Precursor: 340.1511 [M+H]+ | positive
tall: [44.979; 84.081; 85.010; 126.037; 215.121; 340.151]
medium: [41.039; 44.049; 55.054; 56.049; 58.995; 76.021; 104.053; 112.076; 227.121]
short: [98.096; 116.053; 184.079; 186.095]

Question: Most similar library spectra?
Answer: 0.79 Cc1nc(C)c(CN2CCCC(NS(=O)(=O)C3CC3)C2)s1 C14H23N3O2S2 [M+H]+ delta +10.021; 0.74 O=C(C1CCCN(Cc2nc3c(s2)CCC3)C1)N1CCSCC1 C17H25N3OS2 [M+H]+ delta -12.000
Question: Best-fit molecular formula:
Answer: C16H25N3OS2
Question: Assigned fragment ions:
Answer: 227.121 C11H19N2OS+, 215.121 C10H19N2OS+, 126.037 C6H8NS+, 112.076 C6H10NO+, 104.053 C4H10NS+, 85.010 C4H5S+, 84.081 C5H10N+, 44.979 CHS+
Question: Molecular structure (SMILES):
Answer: Cc1nc(C)c(CN2CCCC(C(=O)N3CCSCC3)C2)s1
Question: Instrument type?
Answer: Orbitrap ID-X, MSn scans merged into one pseudo-MS2
Question: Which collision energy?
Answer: merged NCE 20/30/40/60
